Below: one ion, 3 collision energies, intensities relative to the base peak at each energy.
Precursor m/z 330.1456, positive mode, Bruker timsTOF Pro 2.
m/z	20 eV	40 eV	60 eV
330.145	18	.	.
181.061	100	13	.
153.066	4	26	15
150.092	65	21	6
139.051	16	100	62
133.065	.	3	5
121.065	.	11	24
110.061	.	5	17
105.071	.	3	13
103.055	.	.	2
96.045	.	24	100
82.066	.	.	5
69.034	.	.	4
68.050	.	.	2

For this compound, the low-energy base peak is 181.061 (C8H9N2O3+) and the high-energy base peak is 96.045 (C5H6NO+).
Q: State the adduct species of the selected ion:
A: [M+H]+
Q: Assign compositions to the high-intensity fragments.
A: 181.061 C8H9N2O3+; 153.066 C7H9N2O2+; 150.092 C9H12NO+; 139.051 C6H7N2O2+; 121.065 C8H9O+; 110.061 C6H8NO+; 105.071 C8H9+; 96.045 C5H6NO+
Q: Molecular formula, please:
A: C17H19N3O4
Q: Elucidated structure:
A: Cc1[nH]c(=O)[nH]c(=O)c1CCC(=O)N1CCc2ccc(O)cc2C1
